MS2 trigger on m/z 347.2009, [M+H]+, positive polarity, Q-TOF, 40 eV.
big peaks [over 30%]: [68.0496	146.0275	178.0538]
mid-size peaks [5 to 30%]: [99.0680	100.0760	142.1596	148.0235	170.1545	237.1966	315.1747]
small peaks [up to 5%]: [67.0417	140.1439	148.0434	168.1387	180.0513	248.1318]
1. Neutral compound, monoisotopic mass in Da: 346.1926
2. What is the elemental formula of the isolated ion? C16H31N2O4S+
3. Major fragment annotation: 178.0538 C6H12NO3S+; 170.1545 C10H20NO+; 146.0275 C5H8NO2S+; 142.1596 C9H20N+; 68.0496 C4H6N+
4. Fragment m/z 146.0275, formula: C5H8NO2S+
5. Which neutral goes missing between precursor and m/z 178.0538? C10H19NO
6. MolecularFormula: C16H30N2O4S
7. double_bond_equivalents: 3
8. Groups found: amide, methoxy, sulfonamide, piperidine, pyrrolidine
9. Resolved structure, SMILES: C1(C(=O)N2CCCC(C(C)(C)C)C2)CC(OC)CN1S(C)(=O)=O
10. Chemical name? 3-tert-butyl-1-[(2R,4S)-1-methanesulfonyl-4-methoxypyrrolidine-2-carbonyl]piperidine
